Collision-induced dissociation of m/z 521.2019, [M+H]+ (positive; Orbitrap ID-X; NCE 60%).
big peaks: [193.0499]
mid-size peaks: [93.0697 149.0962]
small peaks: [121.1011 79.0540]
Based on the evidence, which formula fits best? C26H32O11
Formula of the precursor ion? C26H33O11+
What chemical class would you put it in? Lipids and lipid-like molecules / Saccharolipids
Pathway, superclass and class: Polyketides; Chromanes; Chromones
Best-matching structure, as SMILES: Cc1cc(=O)c2c(O)cc(OC3OC(COC(=O)C4=CCC(C(C)(C)O)CC4)C(O)C(O)C3O)cc2o1
Compound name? cypellocarpin C
Most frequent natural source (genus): Eucalyptus
